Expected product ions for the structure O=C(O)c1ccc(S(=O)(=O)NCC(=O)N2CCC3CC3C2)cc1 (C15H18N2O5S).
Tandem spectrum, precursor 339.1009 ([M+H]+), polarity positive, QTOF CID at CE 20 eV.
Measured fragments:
79.054 6
81.070 23
98.096 7
124.078 6
184.990 9
214.017 100
243.042 4
259.039 21
271.041 24
294.094 2
321.088 2
339.101 91
CCS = 181.1
